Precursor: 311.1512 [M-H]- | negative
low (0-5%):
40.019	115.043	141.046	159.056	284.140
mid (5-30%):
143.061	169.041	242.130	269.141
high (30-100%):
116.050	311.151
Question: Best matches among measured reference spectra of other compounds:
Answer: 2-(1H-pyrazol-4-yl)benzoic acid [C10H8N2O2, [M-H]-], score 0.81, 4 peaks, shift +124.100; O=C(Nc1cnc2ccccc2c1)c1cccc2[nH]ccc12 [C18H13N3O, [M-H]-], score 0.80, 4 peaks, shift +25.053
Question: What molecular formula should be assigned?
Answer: C17H20N4O2
Question: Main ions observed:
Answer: 169.041 C10H5N2O-, 143.061 C9H7N2-, 116.050 C8H6N-
Question: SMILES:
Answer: CC(=O)N1CCC(NC(=O)c2ccccc2-c2cn[nH]c2)CC1
Question: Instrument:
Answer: Orbitrap ID-X, MSn scans merged into one pseudo-MS2
Question: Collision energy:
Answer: merged NCE 20/40/45/60
